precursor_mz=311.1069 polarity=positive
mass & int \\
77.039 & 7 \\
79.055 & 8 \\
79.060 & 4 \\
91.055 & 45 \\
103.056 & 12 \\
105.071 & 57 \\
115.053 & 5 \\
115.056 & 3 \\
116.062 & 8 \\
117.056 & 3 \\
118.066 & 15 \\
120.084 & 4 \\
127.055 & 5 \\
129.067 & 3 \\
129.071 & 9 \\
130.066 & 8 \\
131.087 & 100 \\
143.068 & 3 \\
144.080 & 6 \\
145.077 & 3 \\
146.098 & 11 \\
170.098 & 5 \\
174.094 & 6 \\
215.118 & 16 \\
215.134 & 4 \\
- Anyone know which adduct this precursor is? [M+H]+
- Which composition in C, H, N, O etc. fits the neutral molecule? C14H18N2O4S
- Any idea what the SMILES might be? o1nc(C)c(C)c1NS(=O)(=O)Cc1ccccc1COC
- Instrument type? Bruker timsTOF Pro 2
- Energy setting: 20/40/60 eV combined
- CCS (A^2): 240.1
